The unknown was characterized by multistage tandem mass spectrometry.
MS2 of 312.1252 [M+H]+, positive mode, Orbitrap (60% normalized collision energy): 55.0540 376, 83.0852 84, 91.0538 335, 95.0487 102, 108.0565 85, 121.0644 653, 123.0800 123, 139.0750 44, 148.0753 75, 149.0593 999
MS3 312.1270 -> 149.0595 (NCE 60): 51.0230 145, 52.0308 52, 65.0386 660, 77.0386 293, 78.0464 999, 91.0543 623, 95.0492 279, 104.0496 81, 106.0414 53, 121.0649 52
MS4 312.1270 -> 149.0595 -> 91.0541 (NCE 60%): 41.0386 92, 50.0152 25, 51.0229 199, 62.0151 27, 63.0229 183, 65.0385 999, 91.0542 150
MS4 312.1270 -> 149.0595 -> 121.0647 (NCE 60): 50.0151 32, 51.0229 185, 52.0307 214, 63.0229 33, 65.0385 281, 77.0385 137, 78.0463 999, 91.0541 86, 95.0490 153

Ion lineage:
C15H22NO4S+ -(C6H13NO2S)-> C9H9O2+ -(C2H2O2)-> C7H7+
C15H22NO4S+ -(C6H13NO2S)-> C9H9O2+ -(CO)-> C8H9O+
What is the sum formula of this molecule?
C15H21NO4S
Connectivity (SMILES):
COc1ccc(C(=O)NS(=O)(=O)C2CCCCC2)c(C)c1
